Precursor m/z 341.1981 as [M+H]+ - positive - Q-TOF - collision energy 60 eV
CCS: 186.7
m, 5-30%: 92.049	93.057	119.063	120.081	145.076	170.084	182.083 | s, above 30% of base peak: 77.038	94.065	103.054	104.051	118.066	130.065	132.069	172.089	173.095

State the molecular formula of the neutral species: C19H24N4O2. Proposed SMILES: Cc1c(C2CC2)nn(-c2ccccc2)c1NC(=O)NCC1(O)CCC1.
